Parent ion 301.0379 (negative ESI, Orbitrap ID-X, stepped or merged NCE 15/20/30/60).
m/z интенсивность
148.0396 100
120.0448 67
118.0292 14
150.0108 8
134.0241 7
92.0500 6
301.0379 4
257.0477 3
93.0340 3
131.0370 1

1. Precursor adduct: [M-H]-
2. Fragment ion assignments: 134.0241 C7H4NO2-, 120.0448 C7H6NO-, 118.0292 C7H4NO-
3. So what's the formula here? C15H11ClN2O3
4. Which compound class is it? Organoheterocyclic compounds / Benzoxazoles
5. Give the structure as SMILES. O=C(Cn1c(=O)oc2ccccc21)Nc1ccc(Cl)cc1
